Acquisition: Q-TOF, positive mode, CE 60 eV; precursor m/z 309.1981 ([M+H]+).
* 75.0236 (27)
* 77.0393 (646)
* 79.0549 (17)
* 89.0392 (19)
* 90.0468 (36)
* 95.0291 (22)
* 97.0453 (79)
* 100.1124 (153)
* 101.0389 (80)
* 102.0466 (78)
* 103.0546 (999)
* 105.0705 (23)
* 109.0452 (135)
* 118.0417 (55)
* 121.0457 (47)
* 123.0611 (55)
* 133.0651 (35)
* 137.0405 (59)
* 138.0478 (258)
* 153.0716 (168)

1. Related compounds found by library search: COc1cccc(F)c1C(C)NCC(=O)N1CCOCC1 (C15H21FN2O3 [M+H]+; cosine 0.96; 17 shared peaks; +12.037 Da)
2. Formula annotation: C17H25FN2O2
3. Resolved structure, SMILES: COc1cccc(F)c1C(C)NCC(=O)N1CCC(C)CC1
